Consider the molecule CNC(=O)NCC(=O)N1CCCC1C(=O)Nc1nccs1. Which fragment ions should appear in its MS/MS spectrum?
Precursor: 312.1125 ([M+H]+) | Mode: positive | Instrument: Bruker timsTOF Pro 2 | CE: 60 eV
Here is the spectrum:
70.0654 0.47 | 74.0063 0.03 | 98.0604 0.14 | 101.0171 1.00 | 113.0169 0.05 | 126.0555 0.05
CCS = 163.9
